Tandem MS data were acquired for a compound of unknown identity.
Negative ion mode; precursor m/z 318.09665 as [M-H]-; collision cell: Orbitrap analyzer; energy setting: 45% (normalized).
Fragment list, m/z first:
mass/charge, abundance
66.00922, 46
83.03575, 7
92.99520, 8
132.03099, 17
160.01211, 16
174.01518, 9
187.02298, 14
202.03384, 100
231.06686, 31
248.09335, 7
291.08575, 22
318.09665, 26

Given [M-H]-, one obtains M = 318.09665 + 1.0073 = 319.1039 Da.
Against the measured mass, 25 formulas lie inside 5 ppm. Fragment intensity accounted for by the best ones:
C9H14FN7O5 -0.4 ppm, 75%
C8H20F2N5O2PS -1.3 ppm, 77%
C15H12F3N5 -1.7 ppm, 89%
C10H18N5O5P -2.0 ppm, 83%
C11H18ClN5O4 -2.5 ppm, 77%
Most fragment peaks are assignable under C15H12F3N5, so it is kept (-1.7 ppm, RDBE 11).
Main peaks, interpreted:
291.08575 C14H10F3N4-, loss of hydrogen cyanide (CHN)
248.09335 C14H10N5-, loss of CHF3
231.06686 C14H7N4-, loss of CH4F3N
202.03384 C6H3F3N5-, loss of C9H8
187.02298 C6H2F3N4-, loss of C9H9N
132.03099 C5H2N5-, loss of C10H9F3
Substructure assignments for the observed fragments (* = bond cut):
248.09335 *c1cc(NCC2Cc3ccccc32)n2ncnc2n1
202.03384 *Nc1cc(C(F)(F)F)nc2ncnn12
187.02298 *c1cc(C(F)(F)F)nc2ncnn12
132.03099 *Nc1cc(*)nc2ncnn12
The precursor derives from N-({bicyclo[4.2.0]octa-1,3,5-trien-7-yl}methyl)-5-(trifluoromethyl)-[1,2,4]triazolo[1,5-a]pyrimidin-7-amine (C15H12F3N5), SMILES FC(F)(F)c1cc(NCC2Cc3ccccc32)n2ncnc2n1.
